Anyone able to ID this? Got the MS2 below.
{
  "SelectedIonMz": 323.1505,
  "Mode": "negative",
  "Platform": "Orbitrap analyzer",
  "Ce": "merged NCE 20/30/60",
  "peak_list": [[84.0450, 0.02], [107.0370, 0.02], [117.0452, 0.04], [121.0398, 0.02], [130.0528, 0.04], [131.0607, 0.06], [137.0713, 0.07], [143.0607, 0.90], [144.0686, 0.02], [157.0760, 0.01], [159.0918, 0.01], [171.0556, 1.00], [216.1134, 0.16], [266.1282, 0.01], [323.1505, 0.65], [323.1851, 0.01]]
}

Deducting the [M-H]- adduct from the precursor gives 323.1505 + 1.0073 = 324.1578 Da.
Of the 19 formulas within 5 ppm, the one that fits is C18H20N4O2 (-2.6 ppm, RDBE 11).
So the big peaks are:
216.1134 C12H14N3O-, loss of C6H5NO
171.0556 C10H7N2O-, loss of C8H12N2O
143.0607 C9H7N2-, loss of C9H12N2O2
137.0713 C7H9N2O-, loss of C11H10N2O
131.0607 C8H7N2-, loss of C10H12N2O2
130.0528 C8H6N2-, loss of C10H13N2O2
117.0452 C7H5N2-, loss of C11H14N2O2
Here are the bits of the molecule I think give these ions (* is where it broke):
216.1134 *CN(C)C(=O)CCc1nc2ccccc2[nH]1
171.0556 *C(=O)CCc1nc2ccccc2[nH]1
143.0607 *CCc1nc2ccccc2[nH]1
131.0607 *Cc1nc2ccccc2[nH]1
The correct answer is 3-(1H-1,3-BENZODIAZOL-2-YL)-N-[(2-METHOXYPYRIDIN-3-YL)METHYL]-N-METHYLPROPANAMIDE, C18H20N4O2, SMILES COc1ncccc1CN(C)C(=O)CCc1nc2ccccc2[nH]1.
